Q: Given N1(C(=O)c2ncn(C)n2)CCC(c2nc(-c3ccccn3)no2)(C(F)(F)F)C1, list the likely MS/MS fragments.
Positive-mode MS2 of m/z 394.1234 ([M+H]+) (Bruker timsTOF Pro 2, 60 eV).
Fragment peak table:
#Mass,Relative intensity
83.024,9
110.035,100
137.021,2
CCS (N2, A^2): 177.2
